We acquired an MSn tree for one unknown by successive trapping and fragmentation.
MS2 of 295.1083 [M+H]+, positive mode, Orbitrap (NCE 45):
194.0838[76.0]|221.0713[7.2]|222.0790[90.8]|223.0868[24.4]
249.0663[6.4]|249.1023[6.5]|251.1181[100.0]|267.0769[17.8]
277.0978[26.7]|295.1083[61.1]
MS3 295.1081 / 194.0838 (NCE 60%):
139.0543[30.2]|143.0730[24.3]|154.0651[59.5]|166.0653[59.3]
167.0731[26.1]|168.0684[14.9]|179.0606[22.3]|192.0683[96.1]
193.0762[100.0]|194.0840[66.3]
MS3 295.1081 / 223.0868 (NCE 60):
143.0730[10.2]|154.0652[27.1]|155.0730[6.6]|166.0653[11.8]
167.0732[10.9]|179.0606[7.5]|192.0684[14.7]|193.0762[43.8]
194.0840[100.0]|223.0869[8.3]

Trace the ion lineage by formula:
C17H15N2O3+, minus C4H5O3 gives C13H10N2+
C17H15N2O3+, minus C3H4O2 gives C14H11N2O+
Question: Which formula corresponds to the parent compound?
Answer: C17H14N2O3
Question: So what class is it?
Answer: Quinolines and derivatives / Quinoline carboxylic acids
Question: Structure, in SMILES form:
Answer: CCn1cc(C(=O)O)c(=O)c2ccc(-c3ccncc3)cc21
Question: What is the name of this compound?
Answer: Rosoxacin
